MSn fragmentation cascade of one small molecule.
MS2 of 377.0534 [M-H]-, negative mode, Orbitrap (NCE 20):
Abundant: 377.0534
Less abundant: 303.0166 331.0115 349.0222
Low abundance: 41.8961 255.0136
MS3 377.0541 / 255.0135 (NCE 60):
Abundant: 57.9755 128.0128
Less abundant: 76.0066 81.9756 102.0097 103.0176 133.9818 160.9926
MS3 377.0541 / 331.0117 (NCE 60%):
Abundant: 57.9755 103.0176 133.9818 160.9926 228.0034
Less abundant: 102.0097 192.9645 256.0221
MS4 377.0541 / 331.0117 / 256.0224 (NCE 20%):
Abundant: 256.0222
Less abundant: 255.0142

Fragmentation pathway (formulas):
C16H14FN4O2S2-, minus C4H10O2S gives C12H4FN4S-
C16H14FN4O2S2-, minus C2H6O gives C14H8FN4OS2-, minus C2H3OS gives C12H5FN4S-
formula: C16H15FN4O2S2
smiles: CCOC(=O)c1sc2nc(SC)nc(Nc3ccc(F)cc3)c2c1N
